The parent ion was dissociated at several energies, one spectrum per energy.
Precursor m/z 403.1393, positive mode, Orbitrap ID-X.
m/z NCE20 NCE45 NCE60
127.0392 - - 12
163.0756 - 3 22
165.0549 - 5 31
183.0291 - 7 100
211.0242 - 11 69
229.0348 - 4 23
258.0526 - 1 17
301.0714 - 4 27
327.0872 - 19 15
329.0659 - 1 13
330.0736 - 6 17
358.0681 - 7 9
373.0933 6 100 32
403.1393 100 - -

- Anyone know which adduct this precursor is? [M+H]+
- Major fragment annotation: 373.0933 C19H17O8+, 327.0872 C18H15O6+
- Formula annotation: C21H22O8
- Which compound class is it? O-methylated flavonoids
- Biosynthetic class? Shikimates and Phenylpropanoids / Flavonoids / Flavones
- Elucidated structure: COc1ccc(-c2cc(=O)c3c(OC)c(OC)c(OC)c(OC)c3o2)cc1OC
- Identify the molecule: Nobiletin
